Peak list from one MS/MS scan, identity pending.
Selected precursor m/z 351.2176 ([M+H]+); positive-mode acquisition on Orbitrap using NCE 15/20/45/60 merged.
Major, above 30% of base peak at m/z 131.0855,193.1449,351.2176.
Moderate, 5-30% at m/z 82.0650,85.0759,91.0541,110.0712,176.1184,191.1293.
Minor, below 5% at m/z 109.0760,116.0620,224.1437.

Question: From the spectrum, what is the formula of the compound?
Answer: C21H26N4O
Question: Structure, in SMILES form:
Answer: O=C(Cc1ccc2c(c1)CCC2)N1CCC(c2nnc3n2CCC3)CC1
